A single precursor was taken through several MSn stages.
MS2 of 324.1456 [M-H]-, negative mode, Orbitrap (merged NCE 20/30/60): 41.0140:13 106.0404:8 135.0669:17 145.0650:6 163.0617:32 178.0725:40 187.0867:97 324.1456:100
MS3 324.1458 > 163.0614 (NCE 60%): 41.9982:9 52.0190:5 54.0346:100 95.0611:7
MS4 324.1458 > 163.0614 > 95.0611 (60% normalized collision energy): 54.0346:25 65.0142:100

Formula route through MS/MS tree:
C17H18N5O2- -(C10H11NO)-> C7H7N4O- -(C2N2O)-> C5H7N2-
{"formula": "C17H19N5O2", "smiles": "Cc1cc(-c2nnc(NC(=O)Cc3ccc(C)c(C)c3)o2)n(C)n1"}
